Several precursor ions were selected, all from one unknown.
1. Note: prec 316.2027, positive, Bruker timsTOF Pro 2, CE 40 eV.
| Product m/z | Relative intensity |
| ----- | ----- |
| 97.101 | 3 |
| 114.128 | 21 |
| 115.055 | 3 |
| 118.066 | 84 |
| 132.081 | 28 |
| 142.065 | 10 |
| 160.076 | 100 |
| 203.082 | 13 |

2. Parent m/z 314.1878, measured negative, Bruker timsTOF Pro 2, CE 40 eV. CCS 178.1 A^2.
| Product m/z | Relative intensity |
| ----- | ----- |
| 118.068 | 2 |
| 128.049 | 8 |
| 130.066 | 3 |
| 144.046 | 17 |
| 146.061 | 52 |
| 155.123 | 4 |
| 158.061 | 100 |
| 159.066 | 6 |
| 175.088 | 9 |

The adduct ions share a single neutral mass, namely 315.1954 from 316.2027 as [M+H]+; 315.1951 from 314.1878 as [M-H]-.
formula	C18H25N3O2
fragments	from the [M-H]- precursor, 175.088 C10H11N2O-; 158.061 C10H8NO-; 146.061 C9H8NO-; 144.046 C9H6NO-; 128.049 C9H6N-
smiles	CCCC1(CNC(=O)NCC2CC(=O)Nc3ccccc32)CC1
